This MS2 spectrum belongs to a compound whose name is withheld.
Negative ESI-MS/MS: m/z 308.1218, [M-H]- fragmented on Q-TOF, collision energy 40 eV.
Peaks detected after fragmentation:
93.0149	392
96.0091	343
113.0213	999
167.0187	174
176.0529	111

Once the [M-H]- adduct is accounted for, M = 308.1218 + 1.0073 = 309.1291 Da.
formula_candidates=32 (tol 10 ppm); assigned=C15H17F2N3O2; error=+0.6 ppm; rdbe=8
Top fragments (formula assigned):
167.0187 C8H3F2NO-, loss of C7H13N2O
113.0213 C6H3F2-, loss of C9H13N3O2
93.0149 C6H2F-, loss of C9H14FN3O2
Here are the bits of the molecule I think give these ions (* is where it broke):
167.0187 *C(=O)NC(*)c1cc(F)ccc1F
113.0213 *c1cc(F)ccc1F
Identified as O=C(NCc1cc(C)no1)NC(CC)c1cc(F)ccc1F (molecular formula C15H17F2N3O2).
